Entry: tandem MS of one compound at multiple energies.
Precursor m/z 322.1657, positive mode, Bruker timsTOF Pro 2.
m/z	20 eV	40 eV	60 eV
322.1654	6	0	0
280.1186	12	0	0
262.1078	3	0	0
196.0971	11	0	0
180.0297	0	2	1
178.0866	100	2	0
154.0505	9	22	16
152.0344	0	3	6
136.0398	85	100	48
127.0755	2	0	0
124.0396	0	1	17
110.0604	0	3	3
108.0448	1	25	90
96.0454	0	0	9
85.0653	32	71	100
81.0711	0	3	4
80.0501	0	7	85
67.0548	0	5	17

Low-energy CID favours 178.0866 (C10H12NO2+), whereas high-energy CID favours 85.0653 (C5H9O+).
Determine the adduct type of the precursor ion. [M+H]+. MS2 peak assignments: 280.1186 C14H18NO5+; 196.0971 C10H14NO3+; 178.0866 C10H12NO2+; 154.0505 C7H8NO3+; 136.0398 C7H6NO2+; 124.0396 C6H6NO2+; 108.0448 C6H6NO+; 85.0653 C5H9O+. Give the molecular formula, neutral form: C17H23NO5. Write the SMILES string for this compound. CC(C)Oc1ccc(C(=O)O)cc1NC(=O)CC1CCCCO1.
